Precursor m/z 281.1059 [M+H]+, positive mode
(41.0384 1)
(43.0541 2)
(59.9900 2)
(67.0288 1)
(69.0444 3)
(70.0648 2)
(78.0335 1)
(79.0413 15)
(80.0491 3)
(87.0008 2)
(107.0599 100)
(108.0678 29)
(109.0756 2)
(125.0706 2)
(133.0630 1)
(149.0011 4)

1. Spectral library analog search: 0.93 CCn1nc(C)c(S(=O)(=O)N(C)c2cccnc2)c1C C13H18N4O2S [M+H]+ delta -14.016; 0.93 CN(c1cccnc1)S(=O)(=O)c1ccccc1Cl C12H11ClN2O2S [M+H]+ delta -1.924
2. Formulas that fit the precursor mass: C9H14F2N4O4 (+1.1 ppm), C14H17ClN2O2 (+2.7 ppm), C12H16N4O2S (-2.8 ppm), C6H15F3N4O5 (-3.0 ppm), C10H10F2N8 (-3.7 ppm); 14 CHNOPSFCl formulas within 5 ppm
3. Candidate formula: C12H16N4O2S
4. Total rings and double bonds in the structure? 7
5. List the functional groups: sulfonamide; pyridine; imidazole
6. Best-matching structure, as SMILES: CC(C)n1cnc(S(=O)(=O)N(C)c2cccnc2)c1
7. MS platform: Orbitrap ID-X
8. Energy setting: 60% (normalized)
